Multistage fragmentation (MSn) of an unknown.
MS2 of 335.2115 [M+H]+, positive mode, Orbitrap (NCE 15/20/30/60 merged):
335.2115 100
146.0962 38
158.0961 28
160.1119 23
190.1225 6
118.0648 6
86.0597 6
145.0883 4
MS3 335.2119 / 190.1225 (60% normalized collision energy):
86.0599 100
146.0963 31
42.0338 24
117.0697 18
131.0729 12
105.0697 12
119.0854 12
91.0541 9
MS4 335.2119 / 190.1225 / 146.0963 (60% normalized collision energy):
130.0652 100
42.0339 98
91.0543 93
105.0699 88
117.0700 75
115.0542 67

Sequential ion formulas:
C22H27N2O+, minus C10H11N gives C12H16NO+, minus C2H4O gives C10H12N+
Formula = C22H26N2O
Smiles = Cc1c(C)n(CC(O)CN2CCc3ccccc3C2)c2ccccc12
Name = 1-(3,4-dihydro-2(1H)-isoquinolinyl)-3-(2,3-dimethyl-1H-indol-1-yl)-2-propanol
